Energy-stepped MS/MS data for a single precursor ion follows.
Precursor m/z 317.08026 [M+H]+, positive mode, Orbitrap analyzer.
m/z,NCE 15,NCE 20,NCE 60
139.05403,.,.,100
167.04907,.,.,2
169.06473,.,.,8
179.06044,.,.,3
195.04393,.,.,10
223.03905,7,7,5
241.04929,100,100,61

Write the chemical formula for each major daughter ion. 241.04929 C14H9O4+, 195.04393 C13H7O2+. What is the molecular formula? C20H12O4. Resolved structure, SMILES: O=C(Oc1ccccc1)c1cc2c(ccc3ccccc32)oc1=O. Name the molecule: Phenyl 3-oxo-3H-benzo[f]chromene-2-carboxylate.
